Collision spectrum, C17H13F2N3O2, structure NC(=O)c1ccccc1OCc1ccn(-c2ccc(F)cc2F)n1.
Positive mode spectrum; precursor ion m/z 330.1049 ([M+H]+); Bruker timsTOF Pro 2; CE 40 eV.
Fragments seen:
[133.029, 6] C8H5O2+ | [140.031, 8] | [146.041, 4] | [153.039, 16] | [164.031, 5] C9H4F2N+ | [166.047, 18] | [173.051, 5] C10H6FN2+ | [193.058, 100] C10H7F2N2+ | [313.078, 3] C17H11F2N2O2+
Ion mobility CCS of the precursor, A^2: 168.5
